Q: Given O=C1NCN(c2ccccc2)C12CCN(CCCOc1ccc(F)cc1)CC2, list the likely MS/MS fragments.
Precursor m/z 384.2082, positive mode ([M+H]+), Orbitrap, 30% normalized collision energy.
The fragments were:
98.0600  999 "C5H8NO+", 279.1508  270 "C15H20FN2O2+", 141.1023  250 "C7H13N2O+", 106.0651  100 "C7H8N+", 250.1240  85 "C14H17FNO2+", 138.0914  75 "C8H12NO+", 384.2086  52 "C22H27FN3O2+", 112.0756  38 "C6H10NO+", 44.0495  29 "C2H6N+"
